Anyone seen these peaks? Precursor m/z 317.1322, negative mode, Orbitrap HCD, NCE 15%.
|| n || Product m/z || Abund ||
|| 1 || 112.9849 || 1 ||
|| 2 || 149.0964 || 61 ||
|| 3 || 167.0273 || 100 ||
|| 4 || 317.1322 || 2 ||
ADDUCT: [M-H]-
CANDIDATE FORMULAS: C14H20F2N2O4 (+1.1 ppm), C17H22N2O2S (-2.3 ppm), C18H23O3P (+3.1 ppm), C9H21ClF2N6O2 (+3.8 ppm), C13H25ClF2O4 (-4.6 ppm); 24 CHNOPSFCl formulas within 5 ppm
FORMULA: C17H22N2O2S
SMILES: Cc1ccc(C(C)C)c(OCCSc2nc(=O)cc(C)[nH]2)c1
